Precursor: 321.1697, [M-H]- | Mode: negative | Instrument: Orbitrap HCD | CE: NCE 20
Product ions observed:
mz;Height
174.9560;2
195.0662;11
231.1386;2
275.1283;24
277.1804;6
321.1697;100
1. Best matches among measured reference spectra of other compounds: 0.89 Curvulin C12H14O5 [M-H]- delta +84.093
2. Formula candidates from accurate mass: C12H27N4O4P (0.0 ppm), C11H23FN6O4 (+1.5 ppm), C18H26O5 (-3.3 ppm); 10 CHNOPSFCl formulas within 5 ppm
3. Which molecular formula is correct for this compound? C18H26O5
4. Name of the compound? Cytosporone b
5. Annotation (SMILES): CCCCCCCC(=O)c1c(O)cc(O)cc1CC(=O)OCC
6. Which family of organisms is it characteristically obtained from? Diaporthaceae
